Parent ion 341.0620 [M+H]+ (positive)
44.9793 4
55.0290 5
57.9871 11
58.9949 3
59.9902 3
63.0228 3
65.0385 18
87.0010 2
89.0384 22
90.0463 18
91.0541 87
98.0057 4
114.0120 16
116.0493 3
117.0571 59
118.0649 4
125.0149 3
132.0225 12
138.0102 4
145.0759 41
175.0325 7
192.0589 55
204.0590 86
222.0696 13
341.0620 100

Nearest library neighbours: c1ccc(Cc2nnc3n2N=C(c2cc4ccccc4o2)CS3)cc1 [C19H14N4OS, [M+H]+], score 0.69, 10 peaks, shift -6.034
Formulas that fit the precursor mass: C10H12F3N4O4P (-0.3 ppm), C17H13ClN4S (-0.7 ppm), C14H11ClF2N4O2 (+2.5 ppm); 59 CHNOPSFCl formulas within 5 ppm
What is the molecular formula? C17H13ClN4S
What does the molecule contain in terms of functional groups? thioether, benzene ring, aryl chloride
Connectivity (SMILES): Clc1ccc(C2=CSc3nnc(Cc4ccccc4)n3N2)cc1
Instrument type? Orbitrap ID-X, MSn scans merged into one pseudo-MS2
CE: stepped or merged NCE 20/30/40/60
